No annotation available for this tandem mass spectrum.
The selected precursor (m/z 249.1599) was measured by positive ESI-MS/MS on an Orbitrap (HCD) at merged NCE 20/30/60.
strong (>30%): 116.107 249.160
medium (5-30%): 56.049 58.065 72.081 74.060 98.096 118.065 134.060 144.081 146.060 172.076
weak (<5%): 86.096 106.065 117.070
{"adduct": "[M+H]+", "neutral_mass": "248.1525", "precursor_ion": "C14H21N2O2+", "fragments": "172.076 C11H10NO+; 116.107 C6H14NO+; 74.060 C3H8NO+; 72.081 C4H10N+; 56.049 C3H6N+", "formula": "C14H20N2O2", "class": "Organoheterocyclic compounds > Indoles and derivatives > Indoles", "smiles": "CC(C)NCC(O)COc1cccc2[nH]ccc12", "name": "pindolol"}
